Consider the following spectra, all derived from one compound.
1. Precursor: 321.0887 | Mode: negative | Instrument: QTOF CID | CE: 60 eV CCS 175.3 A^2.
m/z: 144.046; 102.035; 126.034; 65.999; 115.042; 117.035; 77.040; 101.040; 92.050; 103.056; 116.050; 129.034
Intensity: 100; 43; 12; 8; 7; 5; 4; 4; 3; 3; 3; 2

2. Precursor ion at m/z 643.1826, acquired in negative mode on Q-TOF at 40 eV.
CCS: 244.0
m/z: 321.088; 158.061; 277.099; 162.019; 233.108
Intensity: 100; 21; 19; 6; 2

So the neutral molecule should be 322.0960 from 321.0887 as [M-H]-; 322.0949 from 643.1826 as [2M-H]-.
- Best-fit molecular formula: C18H14N2O4
- Product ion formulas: from the [M-H]- precursor, 144.046 C9H6NO-, 126.034 C9H4N-, 117.035 C8H5O-, 102.035 C7H4N-, 65.999 C3NO-
- Assigned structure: O=C(Cc1cc(-c2ccccc2)on1)Nc1cccc(C(=O)O)c1
